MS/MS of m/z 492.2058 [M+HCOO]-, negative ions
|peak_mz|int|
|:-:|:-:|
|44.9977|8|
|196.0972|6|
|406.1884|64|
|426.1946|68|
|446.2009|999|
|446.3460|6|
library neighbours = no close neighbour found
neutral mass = 447.2082
formula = C22H27F2N5O3
fragments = 446.2009 C22H26F2N5O3-, 426.1946 C22H25FN5O3-, 406.1884 C22H24N5O3-
neutral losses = CH2O2 (formic acid from the adduct) to 446.2009
smiles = CC(F)(F)c1ccc(Cn2cc(CCNC(=O)C34CCC(C(=O)O)(CC3)CC4)nn2)nc1
instrument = Orbitrap ID-X
collision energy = NCE 20
